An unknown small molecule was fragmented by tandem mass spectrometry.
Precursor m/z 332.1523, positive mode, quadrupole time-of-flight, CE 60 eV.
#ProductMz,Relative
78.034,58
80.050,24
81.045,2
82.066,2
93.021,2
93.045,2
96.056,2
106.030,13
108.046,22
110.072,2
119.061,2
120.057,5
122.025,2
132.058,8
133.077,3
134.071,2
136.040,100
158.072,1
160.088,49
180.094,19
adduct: [M+H]+
formula: C16H18FN5O2
smiles: COc1ncccc1C(=O)NCC1CC(F)CN1c1cccnn1
